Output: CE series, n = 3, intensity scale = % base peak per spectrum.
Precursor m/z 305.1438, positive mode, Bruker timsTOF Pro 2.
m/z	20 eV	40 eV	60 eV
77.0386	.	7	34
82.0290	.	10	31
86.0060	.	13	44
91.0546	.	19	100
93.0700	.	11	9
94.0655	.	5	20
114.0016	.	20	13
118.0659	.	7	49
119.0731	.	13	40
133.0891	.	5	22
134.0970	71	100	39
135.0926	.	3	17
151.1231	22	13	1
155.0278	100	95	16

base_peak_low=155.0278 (C6H7N2OS+); base_peak_high=91.0546 (C7H7+)
{"adduct": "[M+H]+", "formula": "C15H20N4OS", "smiles": "CNc1snc(C)c1C(=O)NCc1cccc(N(C)C)c1"}
